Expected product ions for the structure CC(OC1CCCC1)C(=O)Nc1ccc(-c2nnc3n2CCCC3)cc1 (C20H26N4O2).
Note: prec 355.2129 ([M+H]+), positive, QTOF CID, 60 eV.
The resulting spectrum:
119.062 6
133.077 4
144.076 3
145.077 49
160.087 4
171.092 4
173.083 3 C9H9N4+
174.090 3 C11H12NO+
199.098 19 C11H11N4+
200.106 28 C13H14NO+
213.114 3 C12H13N4+
214.121 4
215.129 11 C12H15N4+
226.121 3
241.145 100 C14H17N4+
